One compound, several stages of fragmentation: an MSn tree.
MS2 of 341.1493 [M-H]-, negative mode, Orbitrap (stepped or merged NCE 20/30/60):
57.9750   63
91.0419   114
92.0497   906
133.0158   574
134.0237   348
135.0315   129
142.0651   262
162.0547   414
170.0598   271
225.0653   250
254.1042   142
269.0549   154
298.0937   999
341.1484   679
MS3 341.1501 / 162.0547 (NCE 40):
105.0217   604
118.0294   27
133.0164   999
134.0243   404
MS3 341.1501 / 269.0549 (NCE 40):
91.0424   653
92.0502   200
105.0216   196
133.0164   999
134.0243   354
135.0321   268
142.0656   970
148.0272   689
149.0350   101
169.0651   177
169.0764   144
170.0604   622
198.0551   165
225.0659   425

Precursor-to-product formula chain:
C19H21N2O4-, minus C5H12 gives C14H9N2O4-
1. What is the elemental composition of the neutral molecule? C19H22N2O4
2. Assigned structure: CCOc1cc(C=NNc2ccccc2C(=O)O)ccc1OC(C)C
